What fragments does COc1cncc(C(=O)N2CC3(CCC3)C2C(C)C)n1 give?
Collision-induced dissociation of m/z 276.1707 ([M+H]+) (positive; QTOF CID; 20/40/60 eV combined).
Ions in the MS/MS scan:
ms2 = {79.054: 9, 81.070: 34, 109.040: 100, 123.117: 49, 137.035: 44, 154.062: 26, 166.061: 48, 276.172: 17}
Collision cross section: 164.7
